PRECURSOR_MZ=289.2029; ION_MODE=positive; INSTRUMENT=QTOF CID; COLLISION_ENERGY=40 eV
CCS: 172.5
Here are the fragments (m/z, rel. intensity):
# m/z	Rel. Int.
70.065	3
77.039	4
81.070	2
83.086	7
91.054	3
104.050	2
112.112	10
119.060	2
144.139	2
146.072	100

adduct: [M+H]+
neutral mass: 288.1950
precursor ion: C16H25N4O+
fragments: 146.072 C8H8N3+; 112.112 C7H14N+; 83.086 C6H11+; 77.039 C6H5+
diagnostic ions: 77.039 = phenyl
formula: C16H24N4O
rdbe: 7
groups: methoxy; secondary amine; benzene ring
smiles: COC(CNCc1nncn1-c1ccccc1)CC(C)C
